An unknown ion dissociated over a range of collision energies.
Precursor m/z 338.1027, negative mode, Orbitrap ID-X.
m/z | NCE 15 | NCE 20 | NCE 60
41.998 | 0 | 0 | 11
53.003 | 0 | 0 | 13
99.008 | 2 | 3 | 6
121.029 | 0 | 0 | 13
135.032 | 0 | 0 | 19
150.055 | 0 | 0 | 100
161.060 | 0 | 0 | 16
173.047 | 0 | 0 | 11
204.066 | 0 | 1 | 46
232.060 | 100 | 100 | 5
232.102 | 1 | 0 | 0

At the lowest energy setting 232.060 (C12H10NO4-) is the base peak; at the highest, 150.055 (C8H8NO2-) is.
- Which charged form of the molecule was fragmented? [M-H]-
- MolecularFormula: C19H17NO5
- What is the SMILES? COC(=O)c1ccc(NC(=O)C2CC(=O)OC2c2ccccc2)cc1
